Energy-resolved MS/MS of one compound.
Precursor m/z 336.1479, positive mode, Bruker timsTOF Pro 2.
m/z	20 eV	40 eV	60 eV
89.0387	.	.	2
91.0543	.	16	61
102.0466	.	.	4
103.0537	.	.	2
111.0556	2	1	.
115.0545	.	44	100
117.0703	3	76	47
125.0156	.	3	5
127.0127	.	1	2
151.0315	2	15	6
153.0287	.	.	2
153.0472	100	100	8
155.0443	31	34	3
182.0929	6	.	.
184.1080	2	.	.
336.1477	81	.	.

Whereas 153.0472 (C9H10Cl+) is the most intense fragment under gentle conditions, 115.0545 (C9H7+) prevails under harsh ones.
1. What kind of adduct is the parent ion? [M+H]+
2. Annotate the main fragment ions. 153.0472 C9H10Cl+, 151.0315 C9H8Cl+, 117.0703 C9H9+, 115.0545 C9H7+, 91.0543 C7H7+
3. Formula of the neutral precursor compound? C17H22ClN3O2
4. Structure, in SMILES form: CCc1cccc(Cl)c1CN1CC(C)OC(c2nnc(C)o2)C1
5. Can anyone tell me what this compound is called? (2R,6R)-4-[(2-chloro-6-ethylphenyl)methyl]-2-methyl-6-(5-methyl-1,3,4-oxadiazol-2-yl)morpholine
